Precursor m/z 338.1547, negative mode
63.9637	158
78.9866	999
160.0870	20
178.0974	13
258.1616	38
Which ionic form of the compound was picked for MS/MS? [M-H]-. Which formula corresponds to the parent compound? C16H25N3O3S. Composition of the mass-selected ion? C16H24N3O3S-. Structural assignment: CC(C)Nc1ccc(C(=O)NC2CCCCC2S(C)(=O)=O)cn1. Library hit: N-[(1R,2R)-2-methanesulfonylcyclohexyl]-6-[(propan-2-yl)amino]pyridine-3-carboxamide. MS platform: Bruker timsTOF Pro 2. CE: 40 eV. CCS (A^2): 189.2.
